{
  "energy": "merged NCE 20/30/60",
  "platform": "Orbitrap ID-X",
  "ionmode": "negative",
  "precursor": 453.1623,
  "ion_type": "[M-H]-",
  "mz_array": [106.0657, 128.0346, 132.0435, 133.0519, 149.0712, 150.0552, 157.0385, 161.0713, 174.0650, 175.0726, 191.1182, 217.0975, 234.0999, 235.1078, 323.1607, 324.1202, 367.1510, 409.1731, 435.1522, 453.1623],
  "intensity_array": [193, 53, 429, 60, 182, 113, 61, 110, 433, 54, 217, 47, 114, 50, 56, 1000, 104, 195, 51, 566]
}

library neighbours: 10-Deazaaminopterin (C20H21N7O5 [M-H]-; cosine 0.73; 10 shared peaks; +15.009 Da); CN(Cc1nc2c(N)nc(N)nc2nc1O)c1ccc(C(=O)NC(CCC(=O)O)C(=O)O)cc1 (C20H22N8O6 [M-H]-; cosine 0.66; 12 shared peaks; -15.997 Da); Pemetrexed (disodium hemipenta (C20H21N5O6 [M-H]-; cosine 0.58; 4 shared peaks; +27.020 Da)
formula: C20H22N8O5
neutral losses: H2O (water) to 435.1522, CO2 (carbon dioxide) to 409.1731
class: Carboxylic acids and derivatives / Amino acids, peptides, and analogues
smiles: CN(Cc1cnc2nc(N)nc(N)c2n1)c1ccc(C(=O)NC(CCC(=O)O)C(=O)O)cc1
name: methotrexate
